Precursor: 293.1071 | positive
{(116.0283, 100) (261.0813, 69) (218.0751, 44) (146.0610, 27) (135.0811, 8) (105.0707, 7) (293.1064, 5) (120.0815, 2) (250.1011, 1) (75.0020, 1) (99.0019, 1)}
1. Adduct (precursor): [M+H]+
2. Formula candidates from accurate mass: C11H10F2N8 (+0.6 ppm), C13H16N4O2S (+1.5 ppm), C20H17Cl (-7.0 ppm); 40 CHNOPSFCl formulas within 10 ppm
3. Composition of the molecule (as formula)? C13H16N4O2S
4. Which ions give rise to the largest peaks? 261.0813 C12H13N4OS+; 146.0610 C9H8NO+; 116.0283 C3H6N3S+
5. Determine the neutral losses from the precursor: CH4O (methanol) to 261.0813
6. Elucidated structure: COCc1cccc(CNC(=O)Nc2nnc(C)s2)c1
7. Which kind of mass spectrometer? Bruker timsTOF Pro 2
8. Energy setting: 20 eV
9. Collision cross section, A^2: 158.9
